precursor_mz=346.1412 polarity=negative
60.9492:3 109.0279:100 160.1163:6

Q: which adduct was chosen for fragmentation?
[M-H]-
What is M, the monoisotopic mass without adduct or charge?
347.1481
What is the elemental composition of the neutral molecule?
C17H21N3O5
Top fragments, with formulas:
109.0279 C6H5O2-
Output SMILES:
Cc1ccc(C2COCCN2C(=O)NCCNC(=O)c2ccco2)o1
Instrument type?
Bruker timsTOF Pro 2
Collision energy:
60 eV
Collision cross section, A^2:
192.1
